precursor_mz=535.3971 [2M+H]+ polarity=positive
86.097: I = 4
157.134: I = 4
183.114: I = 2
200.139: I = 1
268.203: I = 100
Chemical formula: C14H25N3O2. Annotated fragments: 268.203 C14H26N3O2+, 157.134 C8H17N2O+, 86.097 C5H12N+. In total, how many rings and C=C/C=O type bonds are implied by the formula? 4. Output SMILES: CCCN1CC(CNC(=O)NC2CC2(C)C)CC1=O. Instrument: Bruker timsTOF Pro 2. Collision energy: 20 eV. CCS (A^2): 233.9.
